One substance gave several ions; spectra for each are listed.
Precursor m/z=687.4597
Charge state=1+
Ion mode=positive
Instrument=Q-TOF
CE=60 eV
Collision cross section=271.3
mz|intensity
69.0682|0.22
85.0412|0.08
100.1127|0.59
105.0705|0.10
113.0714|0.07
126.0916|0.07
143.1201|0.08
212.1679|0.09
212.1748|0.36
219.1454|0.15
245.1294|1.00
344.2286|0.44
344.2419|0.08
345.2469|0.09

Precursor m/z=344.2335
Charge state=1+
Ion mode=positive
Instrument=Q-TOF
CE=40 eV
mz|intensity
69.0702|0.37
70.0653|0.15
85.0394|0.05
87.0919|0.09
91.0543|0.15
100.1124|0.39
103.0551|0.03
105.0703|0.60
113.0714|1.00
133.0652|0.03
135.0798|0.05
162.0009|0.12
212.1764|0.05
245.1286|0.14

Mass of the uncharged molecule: 343.2262 from 687.4597 as [2M+H]+, 343.2262 from 344.2335 as [M+H]+.
Formula: C20H29N3O2
Fragments: from the [2M+H]+ precursor, 143.1201 C7H15N2O+, 113.0714 C5H9N2O+, 105.0705 C8H9+, 100.1127 C6H14N+, 85.0412 C3H5N2O+
Smiles: CN(CC1CCC1)C(=O)NC1CCN(C(=O)CCc2ccccc2)C1
